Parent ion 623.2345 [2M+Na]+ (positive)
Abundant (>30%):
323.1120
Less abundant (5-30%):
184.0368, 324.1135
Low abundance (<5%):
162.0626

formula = C15H16N4O3
smiles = O=C(NCc1nc(C2CC2)no1)c1cc2c([nH]c1=O)CCC2
name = N-[(3-cyclopropyl-1,2,4-oxadiazol-5-yl)methyl]-2-oxo-1H,2H,5H,6H,7H-cyclopenta[b]pyridine-3-carboxamide
instrument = Bruker timsTOF Pro 2
collision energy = stepped 20/40/60 eV
ccs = 235.2
